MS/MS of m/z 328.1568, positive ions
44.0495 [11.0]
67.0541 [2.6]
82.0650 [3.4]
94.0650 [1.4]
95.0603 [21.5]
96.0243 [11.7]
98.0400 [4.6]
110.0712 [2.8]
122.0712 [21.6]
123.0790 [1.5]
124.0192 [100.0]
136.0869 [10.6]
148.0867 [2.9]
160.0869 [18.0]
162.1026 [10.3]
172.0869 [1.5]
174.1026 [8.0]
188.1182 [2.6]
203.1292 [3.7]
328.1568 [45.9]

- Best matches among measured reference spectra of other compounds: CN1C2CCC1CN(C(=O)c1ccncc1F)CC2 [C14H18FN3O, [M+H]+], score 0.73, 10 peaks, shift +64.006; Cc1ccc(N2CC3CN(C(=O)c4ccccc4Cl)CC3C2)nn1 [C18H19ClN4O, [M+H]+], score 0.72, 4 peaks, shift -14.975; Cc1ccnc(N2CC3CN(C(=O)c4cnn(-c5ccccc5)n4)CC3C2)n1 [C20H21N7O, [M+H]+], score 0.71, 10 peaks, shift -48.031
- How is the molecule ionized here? [M+H]+
- Formula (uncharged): C17H18FN5O
- Output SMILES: C12CN(C(=O)c3ccncc3F)CC1CN(c1cc(C)ncn1)C2
- MS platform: Orbitrap ID-X
- Energy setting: NCE 60%
